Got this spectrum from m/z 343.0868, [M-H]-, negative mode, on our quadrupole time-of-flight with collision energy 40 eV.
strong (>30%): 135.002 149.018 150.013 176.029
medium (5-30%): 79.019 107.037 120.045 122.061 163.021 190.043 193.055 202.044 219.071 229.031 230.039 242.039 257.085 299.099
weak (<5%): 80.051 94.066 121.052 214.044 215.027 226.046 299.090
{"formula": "C16H16N4O3S", "smiles": "O=C(O)c1occc1CN1CCN(c2ncnc3ccsc23)CC1"}
